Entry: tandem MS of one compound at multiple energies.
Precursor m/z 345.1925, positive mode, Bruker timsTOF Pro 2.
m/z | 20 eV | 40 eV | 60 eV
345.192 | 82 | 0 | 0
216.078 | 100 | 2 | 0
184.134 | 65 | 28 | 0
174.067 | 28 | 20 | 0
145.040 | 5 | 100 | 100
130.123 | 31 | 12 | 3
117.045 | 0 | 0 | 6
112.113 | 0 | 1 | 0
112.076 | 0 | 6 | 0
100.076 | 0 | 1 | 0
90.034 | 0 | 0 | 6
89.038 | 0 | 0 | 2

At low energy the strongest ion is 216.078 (C11H10N3O2+), but at high energy 145.040 (C8H5N2O+) outgrows it.
- Selected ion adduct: [M+H]+
- Assign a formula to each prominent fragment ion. 216.078 C11H10N3O2+; 184.134 C10H18NO2+; 174.067 C9H8N3O+; 145.040 C8H5N2O+; 130.123 C7H16NO+
- Write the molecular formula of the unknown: C18H24N4O3
- Structural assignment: CCN(CC1CCOC1)C(=O)CCNC(=O)c1[nH]nc2ccccc12
- Compound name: N-ethyl-3-[(2H-indazol-3-yl)formamido]-N-[(oxolan-3-yl)methyl]propanamide
